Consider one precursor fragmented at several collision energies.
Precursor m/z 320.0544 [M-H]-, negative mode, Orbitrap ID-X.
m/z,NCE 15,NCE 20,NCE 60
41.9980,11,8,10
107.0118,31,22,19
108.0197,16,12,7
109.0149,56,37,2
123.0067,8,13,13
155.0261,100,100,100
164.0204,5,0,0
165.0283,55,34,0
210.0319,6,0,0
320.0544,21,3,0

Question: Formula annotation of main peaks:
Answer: 165.0283 C5H3N5O2-, 155.0261 C8H8ClO-, 109.0149 C3HN4O-
Question: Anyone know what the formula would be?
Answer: C13H12ClN5O3
Question: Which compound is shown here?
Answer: 4-{5-[(4-chloro-3,5-dimethylphenoxy)methyl]-1,2,4-oxadiazol-3-yl}-1,2,5-oxadiazol-3-amine
Question: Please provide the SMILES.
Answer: Cc1cc(OCc2nc(-c3nonc3N)no2)cc(C)c1Cl
